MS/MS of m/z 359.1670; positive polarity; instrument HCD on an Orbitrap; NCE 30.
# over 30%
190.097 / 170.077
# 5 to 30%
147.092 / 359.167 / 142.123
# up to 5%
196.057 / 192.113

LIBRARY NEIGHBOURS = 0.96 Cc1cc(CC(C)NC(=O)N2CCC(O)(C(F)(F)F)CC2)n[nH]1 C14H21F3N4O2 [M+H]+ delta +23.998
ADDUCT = [M+H]+
CANDIDATE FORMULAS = C19H20F2N4O (-2.2 ppm), C11H22ClF3N8 (-3.0 ppm), C16H29F3OS2 (-4.1 ppm); 35 CHNOPSFCl formulas within 5 ppm
FORMULA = C19H20F2N4O
FRAGMENTS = 190.097 C10H12N3O+, 170.077 C9H10F2N+, 147.092 C9H11N2+
SMILES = C1CC1c1ncc(CCNC(=O)N2CCc3c(F)ccc(F)c3C2)cn1
